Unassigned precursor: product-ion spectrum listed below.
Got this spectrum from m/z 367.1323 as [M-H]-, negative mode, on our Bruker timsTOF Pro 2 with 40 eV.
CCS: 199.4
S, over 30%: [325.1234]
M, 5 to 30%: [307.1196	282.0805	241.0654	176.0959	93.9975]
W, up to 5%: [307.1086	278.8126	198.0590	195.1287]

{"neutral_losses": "C2H4O2 (acetic acid) to 307.1086", "formula": "C17H24N2O5S", "smiles": "CNS(=O)(=O)c1cc(C(=O)N2CCC(OC(C)=O)CC2)cc(C)c1C"}
